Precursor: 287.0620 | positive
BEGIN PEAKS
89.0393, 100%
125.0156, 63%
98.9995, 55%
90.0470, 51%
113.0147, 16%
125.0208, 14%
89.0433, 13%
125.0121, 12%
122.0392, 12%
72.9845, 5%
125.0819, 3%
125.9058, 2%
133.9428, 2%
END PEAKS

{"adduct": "[M+H]+", "neutral_mass": "286.0543", "candidate_formulas": "C12H15ClN2O2S (+1.6 ppm), C6H10F3N6O2P (-2.7 ppm), C11H17Cl2FO3 (+3.0 ppm), C12H9F3N2O3 (-6.3 ppm); 49 CHNOPSFCl formulas within 10 ppm", "formula": "C12H15ClN2O2S", "groups": "nitrile, sulfonamide, benzene ring, aryl chloride", "smiles": "CCC(CC#N)NS(=O)(=O)c1ccc(Cl)cc1C", "name": "4-chloro-N-(1-cyanobutan-2-yl)-2-methylbenzene-1-sulfonamide", "instrument": "Bruker timsTOF Pro 2", "collision_energy": "60 eV", "ccs": "223.9"}
